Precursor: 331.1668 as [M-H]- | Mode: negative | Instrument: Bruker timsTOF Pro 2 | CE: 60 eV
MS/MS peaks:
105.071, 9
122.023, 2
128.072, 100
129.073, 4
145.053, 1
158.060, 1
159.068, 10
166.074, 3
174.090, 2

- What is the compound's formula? C18H24N2O4
- Functional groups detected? carboxylic acid, amide, benzene ring, piperidine
- Tentative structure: Cc1ccc(C)c(C(=O)N(C)CC(=O)N2CCC(C(=O)O)CC2)c1
